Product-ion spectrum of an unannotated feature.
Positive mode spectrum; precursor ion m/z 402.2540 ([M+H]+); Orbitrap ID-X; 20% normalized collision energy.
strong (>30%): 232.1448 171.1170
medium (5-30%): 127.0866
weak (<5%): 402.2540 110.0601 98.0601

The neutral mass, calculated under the [M+H]+ assumption, is 402.2540 - 1.0073 = 401.2467 Da.
For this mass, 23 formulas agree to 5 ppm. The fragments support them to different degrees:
C26H31N3O 0.0 ppm, 100%
C16H29F2N9O +1.0 ppm, 100%
C23H32FN3O2 -2.8 ppm, 100%
Candidate C26H31N3O preferred (0.0 ppm, RDBE 13); candidates such as C16H29F2N9O achieve the same coverage only with more heteroatom kinds.
Proposed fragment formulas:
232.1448 C13H18N3O+, loss of C13H14
171.1170 C13H15+, loss of C13H17N3O
127.0866 C6H11N2O+, loss of C20H21N
Parts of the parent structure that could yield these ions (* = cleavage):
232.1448 *N1CCC2(CC1)C(=O)NCN2c1ccccc1
171.1170 *C1CCC2CCCc3cccc1c32
The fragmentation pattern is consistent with O=C1NCN(c2ccccc2)C12CCN(C1CCC3CCCc4cccc1c43)CC2, formula C26H31N3O.
